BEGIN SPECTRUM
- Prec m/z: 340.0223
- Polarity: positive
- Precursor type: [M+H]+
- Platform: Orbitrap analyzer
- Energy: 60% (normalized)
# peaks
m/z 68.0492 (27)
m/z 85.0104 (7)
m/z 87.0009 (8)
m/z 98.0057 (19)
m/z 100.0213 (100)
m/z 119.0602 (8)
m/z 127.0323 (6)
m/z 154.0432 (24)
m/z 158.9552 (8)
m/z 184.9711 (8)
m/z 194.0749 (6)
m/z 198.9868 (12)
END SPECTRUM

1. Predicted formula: C12H14BrN5S
2. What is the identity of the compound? 5-{3-[(4-bromo-1H-pyrazol-1-yl)methyl]azetidin-1-yl}-3-cyclopropyl-1,2,4-thiadiazole
3. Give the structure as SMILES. Brc1cnn(CC2CN(c3nc(C4CC4)ns3)C2)c1
